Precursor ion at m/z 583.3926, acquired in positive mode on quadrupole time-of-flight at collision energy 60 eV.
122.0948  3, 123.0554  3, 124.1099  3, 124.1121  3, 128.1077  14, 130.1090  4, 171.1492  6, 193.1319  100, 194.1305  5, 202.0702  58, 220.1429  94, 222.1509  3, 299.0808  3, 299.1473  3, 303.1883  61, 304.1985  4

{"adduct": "[2M+Na]+", "formula": "C13H24N6O", "precursor_ion": "C26H48N12NaO2+", "rdbe": "5", "smiles": "CCCN(CCC)C(=O)NC(C)c1nnnn1C1CC1", "name": "1-[1-(1-cyclopropyl-1H-1,2,3,4-tetrazol-5-yl)ethyl]-3,3-dipropylurea"}
